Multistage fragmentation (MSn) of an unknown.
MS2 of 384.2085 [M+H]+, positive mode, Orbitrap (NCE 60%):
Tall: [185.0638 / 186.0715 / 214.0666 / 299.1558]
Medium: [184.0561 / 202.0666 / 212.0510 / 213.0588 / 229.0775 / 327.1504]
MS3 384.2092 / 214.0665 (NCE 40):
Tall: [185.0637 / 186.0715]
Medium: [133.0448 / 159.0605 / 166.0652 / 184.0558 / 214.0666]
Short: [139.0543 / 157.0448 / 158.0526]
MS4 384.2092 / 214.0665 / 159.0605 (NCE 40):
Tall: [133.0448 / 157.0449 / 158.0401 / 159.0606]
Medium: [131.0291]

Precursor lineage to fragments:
C22H27FN3O2+, minus C9H18N2O gives C13H9FNO+, minus C2HNO gives C11H8F+
What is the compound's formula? C22H26FN3O2. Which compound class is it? Organoheterocyclic compounds > Pyridines and derivatives > Phenylpyridines. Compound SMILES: Cc1c(F)cc(C(=O)NC2CC2)cc1-c1ccc(C(=O)NCC(C)(C)C)cn1. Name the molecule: Losmapimod.
